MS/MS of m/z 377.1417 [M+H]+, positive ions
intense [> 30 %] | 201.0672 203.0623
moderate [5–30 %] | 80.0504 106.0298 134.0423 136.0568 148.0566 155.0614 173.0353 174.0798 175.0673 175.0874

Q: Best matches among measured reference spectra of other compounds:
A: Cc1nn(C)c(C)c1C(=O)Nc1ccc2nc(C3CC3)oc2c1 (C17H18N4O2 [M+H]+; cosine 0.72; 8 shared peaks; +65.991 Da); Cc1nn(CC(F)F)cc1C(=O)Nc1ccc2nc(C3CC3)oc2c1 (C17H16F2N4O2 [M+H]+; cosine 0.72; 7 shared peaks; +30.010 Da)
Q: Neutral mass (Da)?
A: 376.1336
Q: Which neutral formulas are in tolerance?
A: C19H22FN2O3P (-2.1 ppm), C21H17FN4O2 (+2.3 ppm), C18H21FN4O2S (-6.7 ppm), C15H28ClF2O4P (-10.0 ppm); 123 CHNOPSFCl formulas within 10 ppm
Q: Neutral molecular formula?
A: C21H17FN4O2
Q: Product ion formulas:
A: 203.0623 C11H8FN2O+; 201.0672 C11H9N2O2+; 173.0353 C9H5N2O2+
Q: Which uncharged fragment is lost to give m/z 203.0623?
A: C10H10N2O
Q: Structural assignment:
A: O=C(Nc1ccc2nc(C3CC3)oc2c1)c1cnn(-c2ccccc2F)c1C
Q: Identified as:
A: N-(2-cyclopropyl-1,3-benzoxazol-6-yl)-1-(2-fluorophenyl)-5-methyl-1H-pyrazole-4-carboxamide
Q: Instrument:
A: Bruker timsTOF Pro 2
Q: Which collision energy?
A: 60 eV
Q: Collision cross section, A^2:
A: 201.6
